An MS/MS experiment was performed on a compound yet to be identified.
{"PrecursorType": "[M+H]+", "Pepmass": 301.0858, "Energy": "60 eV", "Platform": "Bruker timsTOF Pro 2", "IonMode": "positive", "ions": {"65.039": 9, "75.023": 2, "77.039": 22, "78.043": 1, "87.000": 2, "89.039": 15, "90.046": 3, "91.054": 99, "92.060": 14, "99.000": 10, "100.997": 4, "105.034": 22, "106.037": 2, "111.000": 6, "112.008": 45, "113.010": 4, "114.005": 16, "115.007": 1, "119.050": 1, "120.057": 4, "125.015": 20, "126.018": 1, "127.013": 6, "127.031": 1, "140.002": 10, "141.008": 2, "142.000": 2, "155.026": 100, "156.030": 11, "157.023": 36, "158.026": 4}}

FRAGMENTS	155.026 C8H8ClO+; 112.008 C6H5Cl+; 105.034 C7H5O+; 91.054 C7H7+; 77.039 C6H5+
FORMULA	C15H13ClN4O
SMILES	COc1ccc(Cn2ccnc2-c2cnccn2)c(Cl)c1
